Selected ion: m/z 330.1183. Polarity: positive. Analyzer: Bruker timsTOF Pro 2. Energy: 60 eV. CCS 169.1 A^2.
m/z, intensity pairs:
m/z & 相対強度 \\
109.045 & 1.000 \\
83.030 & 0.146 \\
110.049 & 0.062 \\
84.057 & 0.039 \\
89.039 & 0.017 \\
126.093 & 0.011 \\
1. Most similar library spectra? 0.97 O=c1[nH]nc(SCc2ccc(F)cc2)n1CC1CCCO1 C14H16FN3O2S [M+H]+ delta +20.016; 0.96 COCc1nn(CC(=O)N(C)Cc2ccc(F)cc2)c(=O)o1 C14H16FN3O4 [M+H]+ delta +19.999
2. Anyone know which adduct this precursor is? [M+H]+
3. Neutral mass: 329.1097
4. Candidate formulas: C15H20FNO4S (+4.0 ppm), C12H25Cl2N3OS (+4.5 ppm), C18H14F3N3 (-9.0 ppm); 53 CHNOPSFCl formulas within 10 ppm
5. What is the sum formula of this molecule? C15H20FNO4S
6. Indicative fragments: 109.045 = fluorobenzyl
7. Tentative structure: CC(C(=O)NCC1CCCO1)S(=O)(=O)Cc1ccccc1F
